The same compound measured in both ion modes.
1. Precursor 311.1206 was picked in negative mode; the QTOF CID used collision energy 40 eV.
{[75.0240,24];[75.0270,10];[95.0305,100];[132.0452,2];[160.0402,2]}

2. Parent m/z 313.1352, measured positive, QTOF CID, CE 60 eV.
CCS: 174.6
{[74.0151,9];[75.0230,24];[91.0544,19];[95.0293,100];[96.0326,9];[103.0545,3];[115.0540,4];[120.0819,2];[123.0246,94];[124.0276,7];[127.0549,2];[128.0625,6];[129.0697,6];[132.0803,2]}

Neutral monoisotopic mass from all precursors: 312.1279 from 311.1206 as [M-H]-, 312.1279 from 313.1352 as [M+H]+.
Q: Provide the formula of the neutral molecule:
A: C18H17FN2O2
Q: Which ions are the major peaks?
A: from the [M-H]- precursor, 95.0305 C6H4F-, 75.0240 C6H3-
Q: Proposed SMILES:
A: C1(NC(=O)c2ccccc2F)CCC(=O)NC1c1ccccc1
